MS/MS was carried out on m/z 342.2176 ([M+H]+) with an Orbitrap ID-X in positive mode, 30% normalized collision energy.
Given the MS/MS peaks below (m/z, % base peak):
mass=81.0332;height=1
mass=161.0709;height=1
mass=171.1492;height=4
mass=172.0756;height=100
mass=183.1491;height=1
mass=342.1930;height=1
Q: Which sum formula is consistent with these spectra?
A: C20H27N3O2
Q: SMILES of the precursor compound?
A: C(c1oc(-c2ccccc2)nc1C)N1CCN(CC2CCCO2)CC1
